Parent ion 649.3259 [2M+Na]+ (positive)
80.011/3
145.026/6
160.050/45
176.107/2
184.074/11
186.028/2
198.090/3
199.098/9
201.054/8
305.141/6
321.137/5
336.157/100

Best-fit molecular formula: C19H23NO3. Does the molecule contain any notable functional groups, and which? amide; methoxy; benzene ring. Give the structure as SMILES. COc1cc(C)ccc1OCC(=O)N(C)c1ccc(C)cc1C. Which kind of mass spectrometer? Bruker timsTOF Pro 2. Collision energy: 60 eV. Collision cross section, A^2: 268.3.
